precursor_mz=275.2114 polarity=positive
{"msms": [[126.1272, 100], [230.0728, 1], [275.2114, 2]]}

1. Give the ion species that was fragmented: [M+H]+
2. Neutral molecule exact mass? 274.2045
3. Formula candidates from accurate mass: C17H26N2O (-1.4 ppm), C10H23FN8 (+4.2 ppm)
4. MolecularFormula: C17H26N2O
5. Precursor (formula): C17H27N2O+
6. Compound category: Organic acids and derivatives > Carboxylic acids and derivatives > Amino acids, peptides, and analogues
7. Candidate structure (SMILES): CCCN1CCCCC1C(=O)Nc1c(C)cccc1C
8. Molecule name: Ropivacaine
9. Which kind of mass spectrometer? Orbitrap ID-X
10. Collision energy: NCE 30%
